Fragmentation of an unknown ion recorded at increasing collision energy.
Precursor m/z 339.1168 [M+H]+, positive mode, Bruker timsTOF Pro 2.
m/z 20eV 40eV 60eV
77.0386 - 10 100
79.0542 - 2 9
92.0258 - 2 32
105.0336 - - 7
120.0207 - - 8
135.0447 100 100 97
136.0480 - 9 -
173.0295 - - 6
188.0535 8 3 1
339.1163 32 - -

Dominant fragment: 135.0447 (C8H7O2+) at low energy, 77.0386 (C6H5+) at high energy.
fragments	135.0447 C8H7O2+, 92.0258 C6H4O+, 77.0386 C6H5+
formula	C19H18N2O2S
smiles	n1c(C2CCCN2C(=O)c2ccccc2OC)sc2ccccc12
